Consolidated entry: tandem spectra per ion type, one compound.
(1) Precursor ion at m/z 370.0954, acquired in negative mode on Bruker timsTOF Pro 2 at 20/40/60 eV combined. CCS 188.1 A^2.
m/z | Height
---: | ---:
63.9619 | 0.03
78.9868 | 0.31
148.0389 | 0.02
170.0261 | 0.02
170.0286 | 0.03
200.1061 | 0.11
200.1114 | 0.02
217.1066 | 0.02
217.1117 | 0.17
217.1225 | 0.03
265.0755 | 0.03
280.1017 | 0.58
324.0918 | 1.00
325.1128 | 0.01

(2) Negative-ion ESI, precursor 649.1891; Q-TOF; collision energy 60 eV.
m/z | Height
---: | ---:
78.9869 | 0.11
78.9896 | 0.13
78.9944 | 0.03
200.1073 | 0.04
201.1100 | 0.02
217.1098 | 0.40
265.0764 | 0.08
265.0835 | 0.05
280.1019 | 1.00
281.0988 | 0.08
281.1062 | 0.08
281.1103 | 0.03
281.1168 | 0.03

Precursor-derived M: 325.0972 from 370.0954 as [M+HCOO]-, 325.0982 from 649.1891 as [2M-H]-.
formula	C15H19NO5S
fragments	from the [M+HCOO]- precursor, 324.0918 C15H18NO5S-, 280.1017 C14H18NO3S-, 217.1117 C13H15NO2-, 78.9868 CH3O2S-, 63.9619 O2S-
smiles	CC(CC(=O)Nc1cc(C(=O)O)cc(S(C)(=O)=O)c1)C1CC1
name	3-(3-cyclopropylbutanamido)-5-methanesulfonylbenzoic acid
